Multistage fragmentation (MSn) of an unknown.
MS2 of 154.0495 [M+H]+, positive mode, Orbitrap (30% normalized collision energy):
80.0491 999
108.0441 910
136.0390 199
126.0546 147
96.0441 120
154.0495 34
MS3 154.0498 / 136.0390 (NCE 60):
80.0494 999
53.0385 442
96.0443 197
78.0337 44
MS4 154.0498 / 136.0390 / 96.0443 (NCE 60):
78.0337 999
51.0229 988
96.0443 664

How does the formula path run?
C7H8NO3+, minus H2O gives C7H6NO2+, minus C2O gives C5H6NO+
1. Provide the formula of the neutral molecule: C7H7NO3
2. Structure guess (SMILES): O=C(O)Cn1ccccc1=O
